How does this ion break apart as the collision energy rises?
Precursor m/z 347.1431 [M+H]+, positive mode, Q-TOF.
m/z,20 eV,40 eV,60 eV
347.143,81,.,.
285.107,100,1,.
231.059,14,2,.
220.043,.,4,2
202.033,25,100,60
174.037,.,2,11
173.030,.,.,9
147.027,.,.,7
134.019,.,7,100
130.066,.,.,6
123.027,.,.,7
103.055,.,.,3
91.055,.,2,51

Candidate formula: C18H22N2O3S. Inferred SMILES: O=C(c1csc(Cc2ccccc2)n1)N1CCC(OCCO)CC1.
